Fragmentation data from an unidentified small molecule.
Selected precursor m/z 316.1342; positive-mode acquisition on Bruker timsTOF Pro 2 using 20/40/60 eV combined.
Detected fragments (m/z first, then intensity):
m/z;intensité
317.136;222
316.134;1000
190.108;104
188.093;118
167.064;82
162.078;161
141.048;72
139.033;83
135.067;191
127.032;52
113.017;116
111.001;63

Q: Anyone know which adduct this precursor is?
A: [M+H]+
Q: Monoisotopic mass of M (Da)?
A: 315.1266
Q: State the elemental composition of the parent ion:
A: C14H18N7S+
Q: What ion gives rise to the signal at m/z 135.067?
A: C6H7N4+
Q: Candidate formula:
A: C14H17N7S
Q: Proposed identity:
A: 1-{3-methyl-[1,2,4]triazolo[4,3-b]pyridazin-6-yl}-4-(1,3-thiazol-2-yl)-1,4-diazepane
Q: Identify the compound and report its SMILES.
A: Cc1nnc2ccc(N3CCCN(c4nccs4)CC3)nn12
